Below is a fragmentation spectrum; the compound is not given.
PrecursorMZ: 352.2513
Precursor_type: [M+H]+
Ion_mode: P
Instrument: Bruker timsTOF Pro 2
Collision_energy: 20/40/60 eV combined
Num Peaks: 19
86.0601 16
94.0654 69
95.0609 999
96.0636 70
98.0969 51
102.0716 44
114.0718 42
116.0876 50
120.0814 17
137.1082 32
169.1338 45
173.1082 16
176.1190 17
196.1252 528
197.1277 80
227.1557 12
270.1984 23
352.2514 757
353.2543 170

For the [M+H]+ case the neutral comes to 352.2513 - 1.0073 = 351.2440 Da.
Candidate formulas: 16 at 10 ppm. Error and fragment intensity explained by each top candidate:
C20H34ClN3 -0.3 ppm, 52%
C18H30FN5O +1.7 ppm, 89%
C18H33N5S -4.7 ppm, 55%
C21H29N5 +4.9 ppm, 79%
C13H33N7O2S +6.8 ppm, 30%
A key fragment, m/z 116.0876, matches C6H11FN+ derived from C18H30FN5O and has no counterpart in C21H29N5.
Most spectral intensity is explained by C18H30FN5O; it sits at +1.7 ppm with RDBE 6.
Annotated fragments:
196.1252 C10H15FN3+, loss of C8H16N2O
116.0876 C6H11FN+, loss of C12H20N4O
98.0969 C6H12N+, loss of C12H19FN4O
95.0609 C5H7N2+, loss of C13H24FN3O
94.0654 C6H8N+, loss of C12H23FN4O
Substructures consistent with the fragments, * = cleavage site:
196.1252 *CC1CC(F)CN1Cc1nccn1C
116.0876 *CC1CC(F)CN1C*
95.0609 *Cc1nccn1C
These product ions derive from CN(CC(=O)NCC1CCC1)CC1CC(F)CN1Cc1nccn1C, molecular formula C18H30FN5O.
